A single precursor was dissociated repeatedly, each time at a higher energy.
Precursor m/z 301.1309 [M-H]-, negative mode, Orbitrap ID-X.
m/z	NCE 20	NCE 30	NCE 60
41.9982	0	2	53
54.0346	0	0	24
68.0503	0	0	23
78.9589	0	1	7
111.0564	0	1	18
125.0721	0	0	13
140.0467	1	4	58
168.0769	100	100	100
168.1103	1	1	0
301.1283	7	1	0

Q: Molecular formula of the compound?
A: C15H18N4O3
Q: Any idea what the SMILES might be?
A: c1c(N(CC)N=Cc2ccc(OC)cc2)[nH]c(=O)n(C)c1=O
Q: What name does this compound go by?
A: 4-methoxybenzaldehyde ethyl(1-methyl-2,6-dioxo-1,2,3,6-tetrahydropyrimidin-4-yl)hydrazone
